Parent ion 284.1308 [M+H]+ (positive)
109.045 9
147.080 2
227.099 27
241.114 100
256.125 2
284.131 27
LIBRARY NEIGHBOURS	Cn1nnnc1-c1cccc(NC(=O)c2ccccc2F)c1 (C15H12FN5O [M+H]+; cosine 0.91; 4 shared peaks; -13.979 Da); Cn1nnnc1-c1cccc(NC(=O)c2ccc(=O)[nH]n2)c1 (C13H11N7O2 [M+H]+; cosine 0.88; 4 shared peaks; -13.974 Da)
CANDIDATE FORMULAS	C15H14FN5 (+0.7 ppm), C12H23F2NS2 (-1.7 ppm), C7H21N7OS2 (-4.9 ppm); 22 CHNOPSFCl formulas within 10 ppm
FORMULA	C15H14FN5
FRAGMENTS	109.045 C7H6F+
SMILES	Cn1nnnc1-c1cccc(NCc2cccc(F)c2)c1
INSTRUMENT	Bruker timsTOF Pro 2
COLLISION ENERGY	20 eV
CCS	163.6
